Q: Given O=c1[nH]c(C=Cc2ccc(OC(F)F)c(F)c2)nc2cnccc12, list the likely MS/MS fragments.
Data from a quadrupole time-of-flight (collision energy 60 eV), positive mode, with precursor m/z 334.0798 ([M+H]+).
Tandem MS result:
78.035 = 61; 146.039 = 46; 211.067 = 48; 218.072 = 25 [C14H8N3+]; 226.078 = 36; 227.062 = 24; 238.078 = 62 [C14H9FN3+]; 246.067 = 30; 254.073 = 100; 264.058 = 30; 266.073 = 90; 282.068 = 100 [C15H9FN3O2+]
Ion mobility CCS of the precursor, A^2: 182.2
